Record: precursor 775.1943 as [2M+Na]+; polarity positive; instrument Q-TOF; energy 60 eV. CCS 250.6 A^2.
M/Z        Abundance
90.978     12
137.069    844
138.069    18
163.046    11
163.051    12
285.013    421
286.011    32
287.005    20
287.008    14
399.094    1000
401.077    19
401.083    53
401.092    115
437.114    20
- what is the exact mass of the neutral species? 376.1028
- Molecular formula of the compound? C17H20N4O2S2
- Major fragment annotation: 285.013 C12H10N2NaOS2+, 137.069 C5H10N2NaO+
- Structure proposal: Cc1csc(Sc2ccc(NC(=O)NC3CCCNC3=O)c(C)c2)n1
